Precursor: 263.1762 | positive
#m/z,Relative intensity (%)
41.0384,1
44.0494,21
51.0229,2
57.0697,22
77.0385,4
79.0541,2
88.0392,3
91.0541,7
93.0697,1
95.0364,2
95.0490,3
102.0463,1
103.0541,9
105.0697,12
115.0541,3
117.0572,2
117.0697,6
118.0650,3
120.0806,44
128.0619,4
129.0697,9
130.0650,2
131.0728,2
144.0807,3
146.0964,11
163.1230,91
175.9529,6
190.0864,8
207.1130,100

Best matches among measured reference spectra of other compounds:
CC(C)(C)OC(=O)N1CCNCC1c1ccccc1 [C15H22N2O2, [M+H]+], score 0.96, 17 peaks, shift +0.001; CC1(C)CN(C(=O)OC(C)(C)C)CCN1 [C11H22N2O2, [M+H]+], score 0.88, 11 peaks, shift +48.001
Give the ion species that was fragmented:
[M+H]+
Neutral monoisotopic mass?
262.1681
What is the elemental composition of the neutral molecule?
C15H22N2O2
Do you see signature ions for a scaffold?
91.0541 = benzyl/tropylium, 57.0697 = butyl cation
RDBE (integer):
6
Molecular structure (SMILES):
CC(C)(C)OC(=O)N1CCNC(c2ccccc2)C1
Instrument:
Orbitrap ID-X, MSn scans merged into one pseudo-MS2
Collision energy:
merged NCE 15/20/40/60
